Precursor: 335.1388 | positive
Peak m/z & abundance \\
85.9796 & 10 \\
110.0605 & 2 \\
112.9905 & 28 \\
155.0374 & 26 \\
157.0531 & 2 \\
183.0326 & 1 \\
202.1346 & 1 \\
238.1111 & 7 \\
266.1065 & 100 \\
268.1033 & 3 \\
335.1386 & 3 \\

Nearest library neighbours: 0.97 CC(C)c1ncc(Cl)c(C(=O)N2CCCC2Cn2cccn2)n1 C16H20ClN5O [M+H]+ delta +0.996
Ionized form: [M+H]+
Which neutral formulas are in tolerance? C15H19ClN6O (+1.9 ppm), C14H23ClF4O2 (-2.2 ppm), C12H23ClN6OS (-8.2 ppm); 64 CHNOPSFCl formulas within 10 ppm
Predicted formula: C15H19ClN6O
What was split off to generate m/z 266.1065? C2H3N3
What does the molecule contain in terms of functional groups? amide; pyrrolidine; pyrimidine; aryl chloride
Can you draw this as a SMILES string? CC(C)c1ncc(Cl)c(C(=O)N2CCCC2Cn2ccnn2)n1
Name: 5-chloro-2-(propan-2-yl)-4-[(2S)-2-[(1H-1,2,3-triazol-1-yl)methyl]pyrrolidine-1-carbonyl]pyrimidine
MS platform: Bruker timsTOF Pro 2
CE: stepped 20/40/60 eV
CCS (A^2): 171.2
